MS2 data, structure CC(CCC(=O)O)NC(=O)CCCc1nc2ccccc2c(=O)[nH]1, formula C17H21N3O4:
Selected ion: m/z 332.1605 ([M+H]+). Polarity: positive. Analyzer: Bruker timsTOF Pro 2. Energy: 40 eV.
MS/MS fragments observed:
S (over 30%) at m/z 187.0874 [C11H11N2O+],215.0833 [C12H11N2O2+].
M (5 to 30%) at m/z 214.0986 [C12H12N3O+],173.0720 [C10H9N2O+].
W (up to 5%) at m/z 161.0720 [C9H9N2O+],100.0763 [C5H10NO+].
CCS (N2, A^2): 179.2
